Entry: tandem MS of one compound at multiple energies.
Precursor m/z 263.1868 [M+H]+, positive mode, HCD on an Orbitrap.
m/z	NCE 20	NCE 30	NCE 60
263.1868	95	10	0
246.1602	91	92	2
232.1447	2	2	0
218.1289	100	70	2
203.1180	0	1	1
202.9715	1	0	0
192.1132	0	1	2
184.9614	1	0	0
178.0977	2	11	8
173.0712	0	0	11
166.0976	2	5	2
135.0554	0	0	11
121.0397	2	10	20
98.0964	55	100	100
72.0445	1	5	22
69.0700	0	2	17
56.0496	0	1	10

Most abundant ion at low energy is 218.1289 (C12H16N3O+); at high energy it is 98.0964 (C6H12N+).
{"fragments": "246.1602 C14H20N3O+, 218.1289 C12H16N3O+, 178.0977 C9H12N3O+, 173.0712 C10H9N2O+, 135.0554 C7H7N2O+, 121.0397 C6H5N2O+, 98.0964 C6H12N+, 72.0445 C3H6NO+", "formula": "C14H22N4O", "smiles": "CN(C)C(=O)c1ccc(N2CCC(CCN)C2)nc1"}
